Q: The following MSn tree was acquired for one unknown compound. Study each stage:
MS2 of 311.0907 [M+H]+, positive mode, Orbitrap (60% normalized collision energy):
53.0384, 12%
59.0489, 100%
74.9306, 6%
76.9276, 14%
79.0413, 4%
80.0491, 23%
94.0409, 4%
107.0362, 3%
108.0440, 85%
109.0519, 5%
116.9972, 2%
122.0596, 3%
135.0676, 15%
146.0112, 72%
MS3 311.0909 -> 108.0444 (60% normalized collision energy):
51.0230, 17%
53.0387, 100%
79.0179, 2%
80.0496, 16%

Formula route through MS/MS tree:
C13H16ClN4O3+ -(C7H10ClN3O2)-> C6H6NO+
Question: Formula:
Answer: C13H15ClN4O3
Question: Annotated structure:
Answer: COCCOc1ccc(CNc2cn[nH]c(=O)c2Cl)cn1
